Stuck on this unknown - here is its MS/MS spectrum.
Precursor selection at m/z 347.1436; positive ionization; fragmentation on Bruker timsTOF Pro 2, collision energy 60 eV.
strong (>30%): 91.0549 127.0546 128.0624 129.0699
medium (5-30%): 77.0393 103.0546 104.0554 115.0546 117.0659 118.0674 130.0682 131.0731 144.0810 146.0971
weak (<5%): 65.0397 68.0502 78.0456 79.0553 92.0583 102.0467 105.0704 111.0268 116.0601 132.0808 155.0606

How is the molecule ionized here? [M+H]+. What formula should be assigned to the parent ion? C18H23N2O3S+. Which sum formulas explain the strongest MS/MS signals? 129.0699 C10H9+, 128.0624 C10H8+, 91.0549 C7H7+. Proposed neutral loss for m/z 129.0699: C8H14N2O3S. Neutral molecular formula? C18H22N2O3S. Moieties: methoxy, secondary amine, sulfonamide, benzene ring, pyrrolidine. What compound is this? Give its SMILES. COc1ccc(C)cc1S(=O)(=O)NC1CNCC1c1ccccc1.
